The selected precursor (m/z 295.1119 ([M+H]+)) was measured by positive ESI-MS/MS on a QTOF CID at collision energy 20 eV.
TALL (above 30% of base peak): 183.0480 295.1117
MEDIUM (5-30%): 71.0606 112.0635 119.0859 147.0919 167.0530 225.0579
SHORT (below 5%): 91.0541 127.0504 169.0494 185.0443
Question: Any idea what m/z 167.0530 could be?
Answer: C9H11OS+
Question: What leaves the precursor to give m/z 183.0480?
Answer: C5H8N2O
Question: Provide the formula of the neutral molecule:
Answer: C14H18N2O3S
Question: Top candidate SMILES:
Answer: CCc1noc(CS(=O)(=O)c2ccc(C(C)C)cc2)n1
